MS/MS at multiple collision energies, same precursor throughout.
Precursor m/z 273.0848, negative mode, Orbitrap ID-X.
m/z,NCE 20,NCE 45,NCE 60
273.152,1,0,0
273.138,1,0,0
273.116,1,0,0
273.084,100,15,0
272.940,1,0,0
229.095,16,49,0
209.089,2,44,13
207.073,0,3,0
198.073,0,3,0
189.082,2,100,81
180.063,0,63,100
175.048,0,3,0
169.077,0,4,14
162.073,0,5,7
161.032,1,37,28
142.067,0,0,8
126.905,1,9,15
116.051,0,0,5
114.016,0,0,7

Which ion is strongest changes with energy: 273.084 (C12H12F3N2O2-) at the low end, 180.063 (C10H8F2N-) at the high end.
- State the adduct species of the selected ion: [M-H]-
- Dominant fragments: 229.095 C11H12F3N2-; 209.089 C11H11F2N2-; 189.082 C11H10FN2-; 180.063 C10H8F2N-; 169.077 C11H9N2-; 161.032 C6H4F3N2-
- Formula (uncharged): C12H13F3N2O2
- Report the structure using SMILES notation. O=C(O)C1CCN(c2ccc(C(F)(F)F)cn2)CC1
